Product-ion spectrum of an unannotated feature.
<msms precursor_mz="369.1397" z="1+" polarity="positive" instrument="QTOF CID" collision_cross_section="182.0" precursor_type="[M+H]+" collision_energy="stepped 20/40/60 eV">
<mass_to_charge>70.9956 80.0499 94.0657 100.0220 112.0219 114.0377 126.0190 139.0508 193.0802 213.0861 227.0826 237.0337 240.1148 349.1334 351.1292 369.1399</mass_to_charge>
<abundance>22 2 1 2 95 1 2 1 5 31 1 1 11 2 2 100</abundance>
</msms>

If [M+H]+ is correct, the neutral compound is 369.1397 - 1.0073 = 368.1324 Da.
Taking C16H21FN4O3S from the 103 candidates at 10 ppm (+1.6 ppm error, RDBE 8).
Product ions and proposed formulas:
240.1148 C11H15FN3O2+, loss of C5H7NOS
213.0861 C10H14FN2S+, loss of C6H8N2O3
112.0219 C5H6NS+, loss of C11H16FN3O3
It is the C16H21FN4O3S compound drawn as COc1cc(C(=O)N(C)CC2CC(F)CN2Cc2csc(C)n2)on1.
